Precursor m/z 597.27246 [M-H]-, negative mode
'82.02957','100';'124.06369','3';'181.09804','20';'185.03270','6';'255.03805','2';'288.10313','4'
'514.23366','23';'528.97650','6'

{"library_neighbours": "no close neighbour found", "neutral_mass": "598.2803", "candidate_formulas": "C31H39FN4O7 (-0.9 ppm), C32H43N2O7P (-1.8 ppm), C18H45F2N10O4PS2 (+4.2 ppm); 260 CHNOPSFCl formulas within 5 ppm", "formula": "C31H39FN4O7", "precursor_ion": "C31H38FN4O7-", "class": "Organic acids and derivatives > Carboxylic acids and derivatives > Carboxylic acid derivatives", "name": "Rupintrivir", "smiles": "c1cc(F)ccc1CC(CC(=O)C(NC(=O)c1cc(C)on1)C(C)C)C(=O)NC(C=CC(=O)OCC)CC1CCNC1=O", "instrument": "Orbitrap ID-X", "collision_energy": "NCE 15/20/60 merged"}
